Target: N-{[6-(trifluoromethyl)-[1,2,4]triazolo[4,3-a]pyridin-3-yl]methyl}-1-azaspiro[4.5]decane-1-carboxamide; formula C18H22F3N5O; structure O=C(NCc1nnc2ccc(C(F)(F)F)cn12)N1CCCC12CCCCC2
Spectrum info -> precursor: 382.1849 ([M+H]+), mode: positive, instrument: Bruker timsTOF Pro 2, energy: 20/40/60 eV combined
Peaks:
**small peaks, <5%** 81.070 [C6H9+],146.022
**mid-size peaks, 5-30%** 140.144 [C9H18N+],141.026,161.033,166.123 [C10H16NO+],188.044 [C7H5F3N3+]
**big peaks, >30%** 200.044 [C8H5F3N3+],243.050 [C9H6F3N4O+],382.186 [C18H23F3N5O+]
CCS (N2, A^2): 187.9
